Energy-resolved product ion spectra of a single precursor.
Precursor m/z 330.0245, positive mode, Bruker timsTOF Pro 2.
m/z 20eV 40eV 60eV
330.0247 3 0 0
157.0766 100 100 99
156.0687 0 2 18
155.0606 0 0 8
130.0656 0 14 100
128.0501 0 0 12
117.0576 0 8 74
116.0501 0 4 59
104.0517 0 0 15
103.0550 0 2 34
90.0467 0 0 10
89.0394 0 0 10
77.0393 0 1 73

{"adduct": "[M+H]+", "fragments": "157.0766 C10H9N2+; 156.0687 C10H8N2+; 128.0501 C9H6N+; 77.0393 C6H5+", "formula": "C15H12BrN3O", "smiles": "O=c1ccc(Br)cn1Cc1ccn(-c2ccccc2)n1"}
